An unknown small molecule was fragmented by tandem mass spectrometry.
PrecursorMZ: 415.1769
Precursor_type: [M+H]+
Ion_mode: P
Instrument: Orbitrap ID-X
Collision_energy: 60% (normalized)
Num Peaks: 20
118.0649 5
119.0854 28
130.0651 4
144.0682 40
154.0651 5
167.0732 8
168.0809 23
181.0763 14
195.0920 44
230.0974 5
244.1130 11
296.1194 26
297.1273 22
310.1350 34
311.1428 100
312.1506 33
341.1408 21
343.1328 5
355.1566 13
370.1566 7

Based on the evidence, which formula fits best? C24H22N4O3. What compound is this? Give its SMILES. Cc1cc(C(N)=O)ccc1-n1c(CCC(=O)O)ccc1-c1ccc(-n2ccnc2)cc1.
